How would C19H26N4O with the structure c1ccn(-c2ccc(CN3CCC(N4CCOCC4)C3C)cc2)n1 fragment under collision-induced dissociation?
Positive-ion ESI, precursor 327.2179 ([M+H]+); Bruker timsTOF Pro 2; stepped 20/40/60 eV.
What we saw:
327.2185[134] [C19H27N4O+], 240.1499[47] [C15H18N3+], 157.0769[999] [C10H9N2+], 130.0662[123] [C9H8N+], 128.0623[95] [C10H8+], 127.0550[46] [C10H7+], 103.0549[64] [C8H7+], 90.0469[25] [C7H6+]
CCS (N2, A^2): 184.3
